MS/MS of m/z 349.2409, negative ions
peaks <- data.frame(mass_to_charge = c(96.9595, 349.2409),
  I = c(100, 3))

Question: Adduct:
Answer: [M-H]-
Question: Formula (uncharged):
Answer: C18H38O4S
Question: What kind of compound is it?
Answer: Organic sulfuric acids and derivatives
Question: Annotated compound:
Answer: Sulfuric acid, monooctadecyl ester
Question: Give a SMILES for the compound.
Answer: C(CCCCCCCCCCCCCCC)CCOS(=O)(=O)O
Question: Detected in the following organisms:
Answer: Colossendeis angusta, Aplidium turbinatum
Question: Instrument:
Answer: Orbitrap ID-X
Question: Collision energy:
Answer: NCE 60%
